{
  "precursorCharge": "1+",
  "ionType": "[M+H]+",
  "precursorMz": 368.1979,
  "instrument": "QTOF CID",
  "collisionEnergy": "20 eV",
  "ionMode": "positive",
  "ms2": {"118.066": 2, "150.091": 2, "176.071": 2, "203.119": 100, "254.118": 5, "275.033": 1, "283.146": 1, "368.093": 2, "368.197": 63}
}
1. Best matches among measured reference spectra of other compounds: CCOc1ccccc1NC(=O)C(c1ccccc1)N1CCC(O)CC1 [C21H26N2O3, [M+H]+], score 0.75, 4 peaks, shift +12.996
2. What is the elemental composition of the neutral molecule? C21H25N3O3
3. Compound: 1-{[(2-ethoxyphenyl)carbamoyl](phenyl)methyl}-3-methylazetidine-3-carboxamide
4. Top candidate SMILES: CCOc1ccccc1NC(=O)C(c1ccccc1)N1CC(C)(C(N)=O)C1
